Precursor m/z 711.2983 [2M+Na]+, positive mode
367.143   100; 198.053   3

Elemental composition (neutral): C19H21FN2O3
Functional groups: amide, methoxy, benzene ring, pyridine, aryl fluoride
Connectivity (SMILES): COc1ccc(C(C)NC(=O)c2cc3c([nH]c2=O)CCCC3)cc1F
Q: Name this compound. N-[1-(3-fluoro-4-methoxyphenyl)ethyl]-2-oxo-1,2,5,6,7,8-hexahydroquinoline-3-carboxamide
Which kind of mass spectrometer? Bruker timsTOF Pro 2
Which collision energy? 40 eV
CCS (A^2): 264.8
